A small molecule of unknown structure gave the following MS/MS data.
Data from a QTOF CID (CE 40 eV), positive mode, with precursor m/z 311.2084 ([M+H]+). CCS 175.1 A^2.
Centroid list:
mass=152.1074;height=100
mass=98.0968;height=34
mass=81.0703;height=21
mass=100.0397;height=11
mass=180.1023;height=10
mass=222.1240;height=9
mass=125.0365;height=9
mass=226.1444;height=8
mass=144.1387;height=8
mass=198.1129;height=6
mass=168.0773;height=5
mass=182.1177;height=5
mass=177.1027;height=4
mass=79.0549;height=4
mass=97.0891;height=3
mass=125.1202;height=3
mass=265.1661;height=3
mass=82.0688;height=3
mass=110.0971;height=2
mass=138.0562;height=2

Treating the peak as [M+H]+ leaves a neutral of 311.2084 - 1.0073 = 310.2011 Da.
A 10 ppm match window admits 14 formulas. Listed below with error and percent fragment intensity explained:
C15H26N4O3 +2.0 ppm, 99%
C9H27N8O2P +5.4 ppm, 51%
C13H23FN8 -6.0 ppm, 75%
C15H26N4O3 explains m/z 180.1023 as C10H14NO2+, a fragment for which C13H23FN8 has no subformula.
C15H26N4O3 was retained as the molecular formula: +2.0 ppm, RDBE 5, best fragment agreement.
Diagnostic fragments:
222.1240 C11H16N3O2+, loss of C4H11NO
182.1177 C10H16NO2+, loss of C5H11N3O
180.1023 C10H14NO2+, loss of C5H13N3O
168.0773 C7H10N3O2+, loss of C8H17NO
152.1074 C9H14NO+, loss of C6H13N3O2
144.1387 C8H18NO+, loss of C7H9N3O2
125.0365 C5H5N2O2+, loss of C10H22N2O
98.0968 C6H12N+, loss of C9H15N3O3
81.0703 C6H9+, loss of C9H18N4O3
Product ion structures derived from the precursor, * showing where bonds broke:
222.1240 *CC1CCCCN1C(=O)CCc1nc(*)no1
182.1177 *CC(=O)N1CCCCC1COCC
180.1023 *CCC(=O)N1CCCCC1COC*
168.0773 *C(=O)CCc1nc(N(C)C)no1
Identity: 3-[3-(dimethylamino)-1,2,4-oxadiazol-5-yl]-1-[2-(ethoxymethyl)piperidin-1-yl]propan-1-one, C15H26N4O3, structure CCOCC1CCCCN1C(=O)CCc1nc(N(C)C)no1.
